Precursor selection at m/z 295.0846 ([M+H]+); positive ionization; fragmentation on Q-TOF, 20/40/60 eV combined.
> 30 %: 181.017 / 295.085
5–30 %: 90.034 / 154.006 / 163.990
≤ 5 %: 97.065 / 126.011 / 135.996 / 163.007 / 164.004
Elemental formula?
C14H15ClN2O3
Can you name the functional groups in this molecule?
alcohol, benzene ring, pyrimidine, aryl chloride
2D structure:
O=c1c2c(Cl)cccc2ncn1CC1(O)CCCOC1
